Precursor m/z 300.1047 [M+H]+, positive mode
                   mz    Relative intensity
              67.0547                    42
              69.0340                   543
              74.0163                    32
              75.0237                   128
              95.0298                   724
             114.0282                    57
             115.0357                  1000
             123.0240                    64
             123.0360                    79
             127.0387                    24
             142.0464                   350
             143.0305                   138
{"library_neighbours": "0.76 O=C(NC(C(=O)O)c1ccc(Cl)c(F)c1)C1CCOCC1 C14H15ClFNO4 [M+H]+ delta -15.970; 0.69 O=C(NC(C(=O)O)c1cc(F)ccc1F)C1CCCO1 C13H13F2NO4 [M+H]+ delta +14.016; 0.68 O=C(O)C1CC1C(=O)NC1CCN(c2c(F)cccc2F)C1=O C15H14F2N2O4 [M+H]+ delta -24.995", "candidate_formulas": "C14H15F2NO4 (+1.7 ppm), C8H18ClN5O5 (-7.4 ppm), C7H18FN7OS2 (-8.0 ppm); 39 CHNOPSFCl formulas within 10 ppm", "formula": "C14H15F2NO4", "smiles": "c1cc(F)cc(C(NC(=O)CC2CCOC2)C(=O)O)c1F", "name": "2-(2,5-difluorophenyl)-2-[2-(oxolan-3-yl)acetamido]acetic acid", "instrument": "Bruker timsTOF Pro 2", "collision_energy": "60 eV", "ccs": "166.1"}
